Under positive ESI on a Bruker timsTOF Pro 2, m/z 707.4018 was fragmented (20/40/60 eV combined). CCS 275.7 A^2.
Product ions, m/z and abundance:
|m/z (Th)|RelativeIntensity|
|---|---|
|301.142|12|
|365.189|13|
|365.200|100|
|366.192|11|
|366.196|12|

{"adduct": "[2M+Na]+", "precursor_ion": "C38H52N8NaO4+", "formula": "C19H26N4O2", "smiles": "CC(C)C1CCOC1C(=O)N1CCC(Nc2ccc(C#N)cn2)CC1"}
